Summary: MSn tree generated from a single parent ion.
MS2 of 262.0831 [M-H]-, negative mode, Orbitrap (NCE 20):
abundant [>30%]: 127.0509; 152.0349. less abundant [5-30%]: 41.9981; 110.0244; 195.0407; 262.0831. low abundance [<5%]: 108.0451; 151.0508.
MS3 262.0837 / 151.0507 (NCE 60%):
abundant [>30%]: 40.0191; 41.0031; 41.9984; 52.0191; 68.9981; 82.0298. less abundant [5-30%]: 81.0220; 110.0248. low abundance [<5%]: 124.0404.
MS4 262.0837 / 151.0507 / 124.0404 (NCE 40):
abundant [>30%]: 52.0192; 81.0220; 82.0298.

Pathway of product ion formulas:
C12H12N3O4-, minus C5H5NO2 gives C7H7N2O2-, minus CHN gives C6H6NO2-
Formula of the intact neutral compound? C12H13N3O4
Deduced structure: O=C1CCC(NC(=O)c2conc2C2CC2)C(=O)N1
